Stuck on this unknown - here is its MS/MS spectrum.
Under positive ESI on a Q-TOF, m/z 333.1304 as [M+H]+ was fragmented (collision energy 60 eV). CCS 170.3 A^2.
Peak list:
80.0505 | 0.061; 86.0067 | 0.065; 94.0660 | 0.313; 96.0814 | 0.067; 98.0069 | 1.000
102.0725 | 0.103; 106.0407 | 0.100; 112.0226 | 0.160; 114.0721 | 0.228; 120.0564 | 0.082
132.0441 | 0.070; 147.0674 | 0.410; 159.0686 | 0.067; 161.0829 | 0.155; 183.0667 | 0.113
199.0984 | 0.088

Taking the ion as [M+H]+, the neutral mass is 333.1304 - 1.0073 = 332.1231 Da.
A 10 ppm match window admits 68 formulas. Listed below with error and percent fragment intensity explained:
C12H18F2N6OS +0.1 ppm, 100%
C14H22ClFN4S -2.0 ppm, 98%
C15H17FN6S +3.6 ppm, 100%
Result: C15H17FN6S (+3.6 ppm, RDBE 10). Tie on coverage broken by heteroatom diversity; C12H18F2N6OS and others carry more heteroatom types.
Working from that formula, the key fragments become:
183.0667 C10H7N4+, loss of C5H11FN2S
161.0829 C8H9N4+, loss of C7H9FN2S
147.0674 C7H7N4+, loss of C8H11FN2S
114.0721 C6H9FN+, loss of C9H9N5S
112.0226 C5H6NS+, loss of C10H12FN5
106.0407 C5H4N3+, loss of C10H14FN3S
102.0725 C5H9FN+, loss of C10H9N5S
98.0069 C4H4NS+, loss of C11H14FN5
94.0660 C6H8N+, loss of C9H10FN5S
Q: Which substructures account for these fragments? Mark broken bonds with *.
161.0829 *C(*)CN(C)c1nccnc1C#N
147.0674 *CN(C)c1nccnc1C#N
114.0721 *CC1CC(F)CN1C*
106.0407 *c1nccnc1C#N
Formula C15H17FN6S - structure CN(CC1CC(F)CN1Cc1nccs1)c1nccnc1C#N.
